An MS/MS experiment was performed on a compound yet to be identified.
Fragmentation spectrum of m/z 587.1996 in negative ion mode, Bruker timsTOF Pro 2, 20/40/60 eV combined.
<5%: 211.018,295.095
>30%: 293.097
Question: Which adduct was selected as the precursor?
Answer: [2M-H]-
Question: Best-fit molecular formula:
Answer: C14H18N2O3S
Question: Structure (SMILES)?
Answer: NS(=O)(=O)c1cccc(CNC(=O)CC2C=CCC2)c1
Question: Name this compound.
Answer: 2-(cyclopent-2-en-1-yl)-N-[(3-sulfamoylphenyl)methyl]acetamide
